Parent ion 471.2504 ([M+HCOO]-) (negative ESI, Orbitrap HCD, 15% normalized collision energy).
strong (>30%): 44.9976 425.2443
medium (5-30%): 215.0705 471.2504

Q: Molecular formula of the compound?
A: C25H34N2O4
Q: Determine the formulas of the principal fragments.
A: 425.2443 C25H33N2O4-; 215.0705 C13H11O3-
Q: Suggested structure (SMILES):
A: C1(C)(C)CC(NC(=O)C(C)Oc2cc(C)cc3oc(=O)c4c(c23)CCC4)CC(C)(C)N1
